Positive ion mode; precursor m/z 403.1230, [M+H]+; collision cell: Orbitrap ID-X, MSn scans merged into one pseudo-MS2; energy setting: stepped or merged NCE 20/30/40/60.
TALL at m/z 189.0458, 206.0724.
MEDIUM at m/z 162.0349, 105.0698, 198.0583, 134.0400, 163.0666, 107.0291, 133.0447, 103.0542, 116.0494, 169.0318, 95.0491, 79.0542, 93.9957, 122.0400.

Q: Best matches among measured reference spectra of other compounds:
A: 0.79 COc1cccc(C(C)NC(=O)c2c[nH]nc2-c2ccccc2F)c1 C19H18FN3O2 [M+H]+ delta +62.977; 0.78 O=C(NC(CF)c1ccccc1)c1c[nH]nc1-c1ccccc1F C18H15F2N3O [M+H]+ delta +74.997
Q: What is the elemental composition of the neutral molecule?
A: C19H19FN4O3S
Q: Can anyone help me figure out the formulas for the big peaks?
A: 206.0724 C10H9FN3O+, 198.0583 C9H12NO2S+, 189.0458 C10H6FN2O+, 163.0666 C9H8FN2+, 105.0698 C8H9+
Q: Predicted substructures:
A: amide, sulfonamide, benzene ring, pyrazole, aryl fluoride
Q: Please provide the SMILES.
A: CNS(=O)(=O)c1cccc(C(C)NC(=O)c2cn[nH]c2-c2ccccc2F)c1
